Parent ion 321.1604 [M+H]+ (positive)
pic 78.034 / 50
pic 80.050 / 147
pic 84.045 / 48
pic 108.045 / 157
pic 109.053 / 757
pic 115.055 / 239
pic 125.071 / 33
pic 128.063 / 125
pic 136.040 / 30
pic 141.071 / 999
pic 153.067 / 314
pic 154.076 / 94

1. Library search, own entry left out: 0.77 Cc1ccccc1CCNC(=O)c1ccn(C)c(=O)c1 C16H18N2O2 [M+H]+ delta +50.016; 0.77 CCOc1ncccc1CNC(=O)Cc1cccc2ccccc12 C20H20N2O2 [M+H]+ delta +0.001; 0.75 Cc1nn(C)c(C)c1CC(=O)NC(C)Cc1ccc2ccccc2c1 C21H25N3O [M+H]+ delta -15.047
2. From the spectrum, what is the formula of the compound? C20H20N2O2
3. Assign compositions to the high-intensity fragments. 153.067 C7H9N2O2+; 141.071 C11H9+; 128.063 C10H8+; 109.053 C6H7NO+; 108.045 C6H6NO+; 84.045 C4H6NO+; 80.050 C5H6N+; 78.034 C5H4N+
4. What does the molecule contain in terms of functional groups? amide; benzene ring; pyridine
5. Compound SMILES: CC(Cc1ccc2ccccc2c1)NC(=O)c1ccn(C)c(=O)c1
6. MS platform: Bruker timsTOF Pro 2
7. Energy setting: 60 eV
8. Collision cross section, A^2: 171.6
